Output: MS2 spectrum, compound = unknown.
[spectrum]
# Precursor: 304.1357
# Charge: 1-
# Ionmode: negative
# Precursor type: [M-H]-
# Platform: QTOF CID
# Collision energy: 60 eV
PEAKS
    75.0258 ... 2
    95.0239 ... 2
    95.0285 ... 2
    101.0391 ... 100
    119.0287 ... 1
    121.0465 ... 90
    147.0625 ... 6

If [M-H]- is correct, the neutral compound is 304.1357 + 1.0073 = 305.1430 Da.
Mass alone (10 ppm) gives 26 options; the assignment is C17H20FNO3, error +0.8 ppm, RDBE 8.
Fragment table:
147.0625 C10H8F-, loss of C7H11NO3
121.0465 C8H6F-, loss of C9H13NO3
101.0391 C8H5-, loss of C9H14FNO3
Give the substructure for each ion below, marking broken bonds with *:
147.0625 *C1(c2cccc(F)c2)CCC1
The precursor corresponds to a C17H20FNO3 species with structure C1CCC1(C(=O)N1CCC(C)(C(=O)O)C1)c1cccc(F)c1.
